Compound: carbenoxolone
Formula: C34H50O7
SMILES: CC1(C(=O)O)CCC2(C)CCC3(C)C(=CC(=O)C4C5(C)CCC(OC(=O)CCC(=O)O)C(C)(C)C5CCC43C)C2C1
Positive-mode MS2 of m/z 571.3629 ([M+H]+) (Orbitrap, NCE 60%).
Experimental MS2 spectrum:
81.0694 57 C6H9+
93.0694 50 C7H9+
95.0850 100 C7H11+
105.0695 45 C8H9+
107.0851 96 C8H11+
109.1007 44 C8H13+
119.0850 86 C9H11+
121.1007 88 C9H13+
133.1007 49 C10H13+
135.1165 55 C10H15+
147.1164 35 C11H15+
149.0956 84 C10H13O+
159.1164 30 C12H15+
173.1321 38 C13H17+
175.1477 34 C13H19+
189.1634 33 C14H21+
